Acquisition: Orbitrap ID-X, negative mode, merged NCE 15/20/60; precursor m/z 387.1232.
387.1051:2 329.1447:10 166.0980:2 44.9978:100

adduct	[M+HCOO]-
candidate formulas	C15H22N2O5S (+0.2 ppm), C8H17ClF2N10O (+1.9 ppm), C9H23N6O4PS (+3.2 ppm), C8H19F5N6OS (-3.3 ppm); 38 CHNOPSFCl formulas within 5 ppm
formula	C15H22N2O5S
smiles	COc1ccccc1S(=O)(=O)N1CC(O)C(N2CCOCC2)C1
